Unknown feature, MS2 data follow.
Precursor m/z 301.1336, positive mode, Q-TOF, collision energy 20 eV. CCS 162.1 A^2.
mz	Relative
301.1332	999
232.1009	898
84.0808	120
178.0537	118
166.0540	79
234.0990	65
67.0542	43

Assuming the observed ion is [M+H]+, M is 301.1336 - 1.0073 = 300.1263 Da.
Taking C12H20N4O3S from the 37 candidates at 10 ppm (+2.4 ppm error, RDBE 5).
So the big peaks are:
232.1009 C10H18NO3S+, loss of C2H3N3
178.0537 C6H12NO3S+, loss of C6H9N3
166.0540 C5H12NO3S+, loss of C7H9N3
84.0808 C5H10N+, loss of C7H11N3O3S; tetrahydropyridinium (piperidine type)
67.0542 C5H7+, loss of C7H14N4O3S
Which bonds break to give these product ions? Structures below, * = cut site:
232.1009 *C1CCCN(C(=O)CS(=O)(=O)CCC)C1
166.0540 *N(*)C(=O)CS(=O)(=O)CCC
84.0808 *C1CCCN(*)C1
The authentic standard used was 2-(propane-1-sulfonyl)-1-[3-(1H-1,2,4-triazol-1-yl)piperidin-1-yl]ethan-1-one, C12H20N4O3S, SMILES CCCS(=O)(=O)CC(=O)N1CCCC(n2cncn2)C1.
